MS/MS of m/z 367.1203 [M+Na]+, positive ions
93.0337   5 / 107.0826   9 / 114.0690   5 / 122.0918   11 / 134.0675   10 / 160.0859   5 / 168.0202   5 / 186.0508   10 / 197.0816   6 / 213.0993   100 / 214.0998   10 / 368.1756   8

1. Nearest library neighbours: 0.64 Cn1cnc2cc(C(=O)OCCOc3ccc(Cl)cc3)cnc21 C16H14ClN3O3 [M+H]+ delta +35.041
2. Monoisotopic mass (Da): 344.1307
3. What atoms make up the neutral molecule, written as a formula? C17H20N4O2S
4. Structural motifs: amide; lactam; benzene ring
5. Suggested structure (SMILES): s1nc(C)c(C(=O)NCc2ccc(N3CCCC3=O)cc2)c1NC
6. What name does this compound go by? 3-methyl-5-(methylamino)-N-{[4-(2-oxopyrrolidin-1-yl)phenyl]methyl}-1,2-thiazole-4-carboxamide
7. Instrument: Bruker timsTOF Pro 2
8. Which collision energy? 40 eV
9. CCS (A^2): 185.7
